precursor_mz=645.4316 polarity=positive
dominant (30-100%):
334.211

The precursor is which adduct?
[2M+Na]+
Q: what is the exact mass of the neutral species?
311.2209
Neutral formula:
C16H29N3O3
MS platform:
Bruker timsTOF Pro 2
CE:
20 eV
Collision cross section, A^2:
253.7
